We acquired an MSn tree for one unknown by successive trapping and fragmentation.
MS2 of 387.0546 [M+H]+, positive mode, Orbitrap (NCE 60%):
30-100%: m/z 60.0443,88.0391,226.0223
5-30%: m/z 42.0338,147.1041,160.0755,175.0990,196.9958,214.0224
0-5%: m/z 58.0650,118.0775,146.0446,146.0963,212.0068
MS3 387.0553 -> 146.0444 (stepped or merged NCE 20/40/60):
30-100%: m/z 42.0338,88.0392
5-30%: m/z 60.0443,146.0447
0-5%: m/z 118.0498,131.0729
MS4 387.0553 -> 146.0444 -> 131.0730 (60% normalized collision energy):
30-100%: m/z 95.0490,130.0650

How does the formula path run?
C15H20BrN2O5+ -(C10H12BrNO)-> C5H8NO4+
Q: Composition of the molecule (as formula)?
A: C15H19BrN2O5
Q: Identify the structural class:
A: Amino acids, peptides, and analogues
Q: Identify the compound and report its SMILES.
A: Cc1cc(C)c(NC(=O)CN(CC(=O)O)CC(=O)O)c(C)c1Br
Q: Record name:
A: Mebrofenin
